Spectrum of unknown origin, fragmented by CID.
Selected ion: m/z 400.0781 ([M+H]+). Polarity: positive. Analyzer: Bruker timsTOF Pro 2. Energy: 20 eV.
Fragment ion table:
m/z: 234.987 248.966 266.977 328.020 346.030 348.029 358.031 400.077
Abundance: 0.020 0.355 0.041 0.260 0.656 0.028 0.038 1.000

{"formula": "C18H18BrN5O", "name": "1-(4-bromophenyl)-N-[1-(cyclopropylmethyl)-4-methyl-1H-pyrazol-5-yl]-1H-imidazole-4-carboxamide", "smiles": "n1cn(-c2ccc(Br)cc2)cc1C(=O)Nc1c(C)cnn1CC1CC1"}
